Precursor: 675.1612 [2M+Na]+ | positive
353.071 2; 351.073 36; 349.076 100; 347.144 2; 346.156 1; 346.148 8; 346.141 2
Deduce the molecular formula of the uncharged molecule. C15H19ClN2O2S
MS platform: Bruker timsTOF Pro 2
CE: 40 eV
Collision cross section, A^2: 258.9
